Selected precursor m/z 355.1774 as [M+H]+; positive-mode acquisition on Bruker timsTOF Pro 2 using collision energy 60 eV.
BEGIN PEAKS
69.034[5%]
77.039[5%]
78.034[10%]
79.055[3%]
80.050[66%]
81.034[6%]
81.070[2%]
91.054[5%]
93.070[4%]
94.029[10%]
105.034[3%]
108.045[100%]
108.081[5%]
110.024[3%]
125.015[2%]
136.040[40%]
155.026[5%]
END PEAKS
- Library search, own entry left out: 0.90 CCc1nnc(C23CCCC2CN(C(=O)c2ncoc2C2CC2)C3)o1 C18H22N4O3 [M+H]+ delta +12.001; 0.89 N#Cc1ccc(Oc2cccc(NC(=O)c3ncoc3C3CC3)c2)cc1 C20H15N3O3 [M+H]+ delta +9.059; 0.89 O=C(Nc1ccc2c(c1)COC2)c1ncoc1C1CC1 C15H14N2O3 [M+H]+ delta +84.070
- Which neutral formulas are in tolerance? C16H31FO3S2 (+0.7 ppm), C19H22N4O3 (+2.6 ppm), C15H28ClFN2O4 (-5.8 ppm); 50 CHNOPSFCl formulas within 10 ppm
- Proposed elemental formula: C19H22N4O3
- Peak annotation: 136.040 C7H6NO2+; 108.045 C6H6NO+; 94.029 C5H4NO+; 80.050 C5H6N+; 78.034 C5H4N+
- Which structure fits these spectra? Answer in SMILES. N1(C(=O)c2ncoc2C2CC2)CC2CCCC2(c2nnc(C3CC3)o2)C1
